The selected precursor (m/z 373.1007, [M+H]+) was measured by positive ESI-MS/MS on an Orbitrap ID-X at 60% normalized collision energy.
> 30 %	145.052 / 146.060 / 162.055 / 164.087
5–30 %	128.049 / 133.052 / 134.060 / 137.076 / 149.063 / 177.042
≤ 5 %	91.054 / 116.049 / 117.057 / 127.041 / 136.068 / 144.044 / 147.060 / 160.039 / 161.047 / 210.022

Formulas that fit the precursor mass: C12H21ClN2O9 (-0.4 ppm), C14H12N8O5 (+1.0 ppm), C17H19F3N2S2 (-2.0 ppm), C19H17FN2O3S (-2.6 ppm); 75 CHNOPSFCl formulas within 5 ppm. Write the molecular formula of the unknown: C19H17FN2O3S. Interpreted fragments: 164.087 C10H11FN+; 146.060 C9H8NO+; 145.052 C9H7NO+. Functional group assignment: sulfonamide, benzene ring, pyridine, aryl fluoride. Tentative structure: Cc1cc(F)cc2c1CN(S(=O)(=O)c1ccc3[nH]c(=O)ccc3c1)CC2.
